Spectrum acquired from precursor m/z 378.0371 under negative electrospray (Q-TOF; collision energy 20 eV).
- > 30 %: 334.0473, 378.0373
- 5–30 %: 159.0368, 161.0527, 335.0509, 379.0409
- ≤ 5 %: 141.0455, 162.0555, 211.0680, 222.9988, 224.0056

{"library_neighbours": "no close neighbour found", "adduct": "[M-H]-", "neutral_mass": "379.0438", "candidate_formulas": "C16H11F2N3O4S (+1.4 ppm), C10H14Cl2F3N5O3 (+4.7 ppm), C10H12Cl2FN9O2 (-8.3 ppm); 165 CHNOPSFCl formulas within 10 ppm", "formula": "C16H11F2N3O4S", "fragments": "334.0473 C15H10F2N3O2S-, 159.0368 C9H4FN2-", "neutral_losses": "CO2 (carbon dioxide) to 334.0473", "smiles": "O=S(=O)(Nc1ccc(F)cc1C(=O)O)c1cnn(-c2ccccc2F)c1"}
